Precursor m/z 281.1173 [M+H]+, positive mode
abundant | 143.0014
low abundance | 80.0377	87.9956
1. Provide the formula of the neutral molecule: C13H17ClN4O
2. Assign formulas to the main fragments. 143.0014 C5H4ClN2O+
3. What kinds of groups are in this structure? amide, nitrile, pyrazole, aryl chloride
4. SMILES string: O=C(NCC1(C#N)CCCCC1)c1nn(C)cc1Cl
5. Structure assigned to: 4-chloro-N-[(1-cyanocyclohexyl)methyl]-1-methyl-1H-pyrazole-3-carboxamide
6. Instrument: Bruker timsTOF Pro 2
7. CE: 40 eV
8. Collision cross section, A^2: 163.9
